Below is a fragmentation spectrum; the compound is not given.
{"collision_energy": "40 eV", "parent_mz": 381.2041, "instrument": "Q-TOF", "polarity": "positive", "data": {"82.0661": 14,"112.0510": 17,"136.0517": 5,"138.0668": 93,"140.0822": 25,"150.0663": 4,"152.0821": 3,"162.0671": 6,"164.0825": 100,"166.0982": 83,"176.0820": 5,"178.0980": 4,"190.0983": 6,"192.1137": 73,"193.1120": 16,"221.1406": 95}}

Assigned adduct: [M+H]+. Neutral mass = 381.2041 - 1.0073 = 380.1968 Da.
10 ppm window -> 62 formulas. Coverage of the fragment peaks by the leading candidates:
C15H27F3N6S -0.5 ppm, 100%
C17H25FN6O3 -1.0 ppm, 100%
C20H24N6O2 +2.0 ppm, 100%
C18H29N4O3P -2.4 ppm, 100%
C19H28N2O6 +5.5 ppm, 100%
Explained-intensity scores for C20H24N6O2 and C19H28N2O6 are indistinguishable; the molecular formula is C20H24N6O2 (+2.0 ppm, RDBE 12).
Fragment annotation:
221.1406 C11H17N4O+, loss of C9H8N2O
192.1137 C10H14N3O+, loss of C10H11N3O
190.0983 C10H12N3O+, loss of C10H13N3O
166.0982 C8H12N3O+, loss of C12H13N3O
164.0825 C8H10N3O+, loss of C12H15N3O
162.0671 C8H8N3O+, loss of C12H17N3O
140.0822 C6H10N3O+, loss of C14H15N3O
138.0668 C6H8N3O+, loss of C14H17N3O
82.0661 C5H8N+, loss of C15H17N5O2
Fragmentation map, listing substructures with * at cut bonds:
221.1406 *CN1CCN(c2nccc(OCC)n2)CC1
192.1137 *CCN(CC*)c1nccc(OCC)n1
140.0822 *N(*)c1nccc(OCC)n1
138.0668 *N(*)c1nccc(OCC)n1
Spectrum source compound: C(C)Oc1ccnc(N2CCN(Cc3nc4ccccc4c(=O)n3C)CC2)n1, C20H24N6O2.
